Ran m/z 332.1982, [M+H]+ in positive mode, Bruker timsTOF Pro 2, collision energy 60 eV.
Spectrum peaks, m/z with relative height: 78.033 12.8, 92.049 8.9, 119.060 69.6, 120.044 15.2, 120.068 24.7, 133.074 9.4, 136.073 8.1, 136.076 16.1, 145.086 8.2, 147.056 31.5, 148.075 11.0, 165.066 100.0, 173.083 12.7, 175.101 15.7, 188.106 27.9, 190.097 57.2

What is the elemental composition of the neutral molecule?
C18H25N3O3
Give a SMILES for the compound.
CC(C)(C)C1CC1C(=O)N1CCN(c2ccc(C(=O)O)cn2)CC1
